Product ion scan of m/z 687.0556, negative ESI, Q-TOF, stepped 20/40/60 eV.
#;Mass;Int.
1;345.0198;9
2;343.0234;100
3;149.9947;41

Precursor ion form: [2M-H]-
Formula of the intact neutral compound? C13H11ClF2N4OS
Major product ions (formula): 149.9947 C3H2F2N3S-
Annotated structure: O=C(Nc1nnc(C(F)F)s1)NC1CCc2cc(Cl)ccc21
